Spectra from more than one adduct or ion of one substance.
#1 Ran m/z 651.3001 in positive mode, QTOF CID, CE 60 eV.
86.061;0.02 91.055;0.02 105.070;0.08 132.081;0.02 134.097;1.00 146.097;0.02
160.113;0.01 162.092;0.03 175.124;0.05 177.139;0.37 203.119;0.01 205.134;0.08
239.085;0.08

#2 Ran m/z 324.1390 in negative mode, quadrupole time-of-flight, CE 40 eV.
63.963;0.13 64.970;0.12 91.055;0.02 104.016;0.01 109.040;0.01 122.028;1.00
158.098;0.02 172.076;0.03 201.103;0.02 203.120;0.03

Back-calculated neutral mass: 325.1464 from 651.3001 as [2M+H]+, 325.1463 from 324.1390 as [M-H]-.
- What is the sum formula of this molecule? C15H23N3O3S
- Assign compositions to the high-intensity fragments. from the [2M+H]+ precursor, 205.134 C12H17N2O+, 177.139 C11H17N2+, 175.124 C11H15N2+, 134.097 C9H12N+, 105.070 C8H9+
- Give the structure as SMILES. CC(C)NS(=O)(=O)N1CCCNC(=O)C1Cc1ccccc1
